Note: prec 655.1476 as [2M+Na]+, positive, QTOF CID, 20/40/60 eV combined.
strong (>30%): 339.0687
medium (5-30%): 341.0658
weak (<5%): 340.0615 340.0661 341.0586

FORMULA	C15H13FN4OS
PRECURSOR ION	C30H26F2N8NaO2S2+
